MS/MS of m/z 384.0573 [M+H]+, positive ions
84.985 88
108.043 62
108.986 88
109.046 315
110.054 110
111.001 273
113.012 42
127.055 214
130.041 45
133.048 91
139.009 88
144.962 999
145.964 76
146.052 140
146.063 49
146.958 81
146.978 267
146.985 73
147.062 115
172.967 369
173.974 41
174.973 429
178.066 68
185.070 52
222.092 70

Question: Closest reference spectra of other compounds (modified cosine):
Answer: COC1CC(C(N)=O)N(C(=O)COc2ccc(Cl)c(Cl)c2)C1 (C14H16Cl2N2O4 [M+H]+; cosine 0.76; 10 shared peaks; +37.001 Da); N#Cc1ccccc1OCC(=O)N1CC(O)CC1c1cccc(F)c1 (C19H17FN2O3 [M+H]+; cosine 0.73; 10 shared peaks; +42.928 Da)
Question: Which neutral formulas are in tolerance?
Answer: C15H17Cl2F2NO4 (-0.6 ppm), C18H16Cl2FNO3 (+2.3 ppm), C14H14FN5O3S2 (-5.7 ppm); 175 CHNOPSFCl formulas within 10 ppm
Question: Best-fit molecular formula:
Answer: C18H16Cl2FNO3
Question: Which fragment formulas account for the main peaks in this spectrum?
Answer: 147.062 C10H8F+; 146.052 C10H7F+; 109.046 C7H6F+
Question: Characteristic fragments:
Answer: 109.046 = fluorobenzyl
Question: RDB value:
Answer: 10
Question: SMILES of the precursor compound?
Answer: O=C(COc1ccc(Cl)c(Cl)c1)N1CC(O)CC1c1cccc(F)c1
Question: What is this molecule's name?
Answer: 2-(3,4-dichlorophenoxy)-1-[2-(3-fluorophenyl)-4-hydroxypyrrolidin-1-yl]ethan-1-one
Question: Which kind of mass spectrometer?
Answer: Bruker timsTOF Pro 2
Question: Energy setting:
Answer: 60 eV
Question: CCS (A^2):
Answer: 191.0
